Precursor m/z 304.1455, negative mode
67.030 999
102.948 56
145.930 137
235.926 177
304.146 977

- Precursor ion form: [M-H]-
- Formula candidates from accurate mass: C19H19N3O (-0.1 ppm), C7H22F2N7O2P (-4.2 ppm), C12H16FN9 (+4.9 ppm); 11 CHNOPSFCl formulas within 5 ppm
- Which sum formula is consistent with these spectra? C19H19N3O
- Assign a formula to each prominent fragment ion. 67.030 C3H3N2-
- What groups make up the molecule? amide; benzene ring; imidazole
- Tentative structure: c1(-c2ccccc2)ccc(C(=O)NCCCn2ccnc2)cc1
- Instrument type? Orbitrap ID-X
- Energy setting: merged NCE 20/30/60
